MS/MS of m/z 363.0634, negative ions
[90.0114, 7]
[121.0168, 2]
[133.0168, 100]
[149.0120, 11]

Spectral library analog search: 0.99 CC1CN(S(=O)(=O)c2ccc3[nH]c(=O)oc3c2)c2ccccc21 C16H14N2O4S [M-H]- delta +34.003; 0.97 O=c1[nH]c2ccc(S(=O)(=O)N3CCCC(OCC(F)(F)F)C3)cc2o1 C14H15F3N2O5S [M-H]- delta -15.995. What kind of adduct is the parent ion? [M-H]-. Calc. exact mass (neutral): 364.0705. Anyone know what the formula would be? C14H15F3N2O4S. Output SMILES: CC1C(C(F)(F)F)CCCN1S(=O)(=O)c1ccc2[nH]c(=O)oc2c1. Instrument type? Bruker timsTOF Pro 2. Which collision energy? 60 eV. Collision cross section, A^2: 174.4.
